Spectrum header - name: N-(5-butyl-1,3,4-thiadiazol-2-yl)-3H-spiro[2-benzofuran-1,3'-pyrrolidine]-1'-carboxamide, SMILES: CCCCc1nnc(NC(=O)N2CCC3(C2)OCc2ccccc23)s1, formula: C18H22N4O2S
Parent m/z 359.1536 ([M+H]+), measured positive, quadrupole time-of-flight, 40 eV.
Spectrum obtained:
below 5%: 130.066. 5-30%: 91.055, 117.070, 129.070, 131.049, 132.085, 146.060, 158.097, 174.055, 176.107. above 30% of base peak: 131.086, 184.054.
CCS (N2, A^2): 194.2
